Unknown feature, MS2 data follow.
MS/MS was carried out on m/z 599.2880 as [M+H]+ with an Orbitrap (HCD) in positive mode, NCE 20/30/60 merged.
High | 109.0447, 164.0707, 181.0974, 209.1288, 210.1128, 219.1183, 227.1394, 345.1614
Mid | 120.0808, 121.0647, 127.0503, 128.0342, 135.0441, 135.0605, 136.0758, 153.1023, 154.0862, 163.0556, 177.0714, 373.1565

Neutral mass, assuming [M+H]+: 599.2880 - 1.0073 = 598.2807 Da.
For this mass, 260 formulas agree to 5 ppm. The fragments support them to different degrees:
C22H41F3N10O2S2 0.0 ppm, 100%
C31H45ClF2N2O3S 0.0 ppm, 100%
C23H41ClF2N8O6 +0.3 ppm, 100%
C24H39FN10O5S -0.4 ppm, 100%
C31H39FN4O7 +0.7 ppm, 100%
Fragment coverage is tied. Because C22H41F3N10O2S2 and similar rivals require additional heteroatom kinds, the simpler C31H39FN4O7 is chosen (+0.7 ppm; RDBE 14).
Top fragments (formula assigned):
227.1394 C11H19N2O3+, loss of C20H21FN2O4
219.1183 C14H16FO+, loss of C17H24N4O6
210.1128 C11H16NO3+, loss of C20H24FN3O4
209.1288 C11H17N2O2+, loss of C20H23FN2O5
181.0974 C9H13N2O2+, loss of C22H27FN2O5
164.0707 C9H10NO2+, loss of C22H30FN3O5
109.0447 C7H6F+, loss of C24H34N4O7; fluorobenzyl
Assign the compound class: Carboxylic acid derivatives
Spectrum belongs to Rupintrivir (C31H39FN4O7); structure given as CCOC(=O)C=CC(CC1CCNC1=O)NC(=O)C(CC(=O)C(NC(=O)c1cc(C)on1)C(C)C)Cc1ccc(F)cc1.
